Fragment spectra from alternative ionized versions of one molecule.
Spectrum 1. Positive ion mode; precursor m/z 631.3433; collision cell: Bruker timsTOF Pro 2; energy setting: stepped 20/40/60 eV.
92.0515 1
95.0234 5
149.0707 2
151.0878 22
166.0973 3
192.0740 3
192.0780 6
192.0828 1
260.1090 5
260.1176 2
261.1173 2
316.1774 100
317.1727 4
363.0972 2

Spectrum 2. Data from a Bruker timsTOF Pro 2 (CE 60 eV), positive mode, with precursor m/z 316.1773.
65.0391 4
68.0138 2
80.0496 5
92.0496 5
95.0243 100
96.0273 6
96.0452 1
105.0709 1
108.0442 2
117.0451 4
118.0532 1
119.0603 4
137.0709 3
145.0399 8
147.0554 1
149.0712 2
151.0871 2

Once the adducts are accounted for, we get 315.1680 from 631.3433 as [2M+H]+, 315.1700 from 316.1773 as [M+H]+.
Question: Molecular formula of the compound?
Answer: C16H21N5O2
Question: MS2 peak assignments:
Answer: from the [2M+H]+ precursor, 316.1774 C16H22N5O2+; 192.0780 C9H10N3O2+; 151.0878 C8H11N2O+; 95.0234 C4H3N2O+
Question: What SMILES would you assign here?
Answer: CC(C)Cn1cc(C(=O)N2CCc3c(ncn(C)c3=O)C2)cn1
